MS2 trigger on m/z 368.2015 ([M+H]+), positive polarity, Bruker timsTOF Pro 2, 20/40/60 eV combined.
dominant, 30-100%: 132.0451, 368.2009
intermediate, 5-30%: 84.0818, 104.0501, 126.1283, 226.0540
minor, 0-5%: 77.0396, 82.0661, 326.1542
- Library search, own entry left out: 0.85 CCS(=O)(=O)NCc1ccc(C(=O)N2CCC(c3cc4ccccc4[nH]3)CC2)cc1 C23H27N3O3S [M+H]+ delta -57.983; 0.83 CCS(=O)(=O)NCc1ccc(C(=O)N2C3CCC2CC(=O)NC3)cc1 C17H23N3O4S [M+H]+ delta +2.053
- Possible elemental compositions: C23H26FNO2 (-1.5 ppm), C18H29N3O3S (+3.4 ppm), C19H22FN7 (+5.9 ppm); 41 CHNOPSFCl formulas within 10 ppm
- Formula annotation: C18H29N3O3S
- Precursor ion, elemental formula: C18H30N3O3S+
- For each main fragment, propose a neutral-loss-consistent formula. 226.0540 C10H12NO3S+; 132.0451 C8H6NO+; 126.1283 C8H16N+; 104.0501 C7H6N+; 84.0818 C5H10N+; 77.0396 C6H5+
- Are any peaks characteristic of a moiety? 77.0396 = phenyl
- Tentative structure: C(NS(=O)(=O)CC)c1ccc(C(=O)NC2CN(C(C)C)CC2C)cc1
- Exam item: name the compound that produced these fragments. 4-(ethanesulfonamidomethyl)-N-[4-methyl-1-(propan-2-yl)pyrrolidin-3-yl]benzamide
